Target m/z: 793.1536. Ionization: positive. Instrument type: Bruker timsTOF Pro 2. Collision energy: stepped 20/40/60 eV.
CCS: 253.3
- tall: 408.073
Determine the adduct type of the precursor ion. [2M+Na]+
Which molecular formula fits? C19H16ClN3O4
Which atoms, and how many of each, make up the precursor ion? C38H32Cl2N6NaO8+
